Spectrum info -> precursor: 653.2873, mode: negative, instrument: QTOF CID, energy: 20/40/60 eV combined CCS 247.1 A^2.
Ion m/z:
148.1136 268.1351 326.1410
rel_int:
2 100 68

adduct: [2M-H]-
formula: C19H21NO4
precursor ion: C38H41N2O8-
fragments: 326.1410 C19H20NO4-; 268.1351 C17H18NO2-
groups: carboxylic acid; amide; benzene ring
smiles: CCN(C(=O)c1ccc(OCC(=O)O)cc1)c1cc(C)cc(C)c1
